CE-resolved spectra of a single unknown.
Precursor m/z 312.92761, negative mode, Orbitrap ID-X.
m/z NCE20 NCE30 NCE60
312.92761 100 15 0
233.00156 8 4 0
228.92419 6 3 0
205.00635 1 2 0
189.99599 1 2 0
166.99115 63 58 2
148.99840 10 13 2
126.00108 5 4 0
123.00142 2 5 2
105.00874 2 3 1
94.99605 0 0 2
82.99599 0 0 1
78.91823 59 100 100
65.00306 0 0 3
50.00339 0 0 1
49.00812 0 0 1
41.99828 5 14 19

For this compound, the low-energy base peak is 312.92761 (C10H6BrN2O3S-) and the high-energy base peak is 78.91823 (Br-).
ADDUCT	[M-H]-
FRAGMENTS	166.99115 C6H3N2O2S-, 148.99840 C6HN2O3-, 78.91823 Br-, 41.99828 CNO-
FORMULA	C10H7BrN2O3S
SMILES	O=C(NNC(=O)c1cccs1)c1ccc(Br)o1
NAME	5-bromo-N'-(2-thienylcarbonyl)-2-furohydrazide
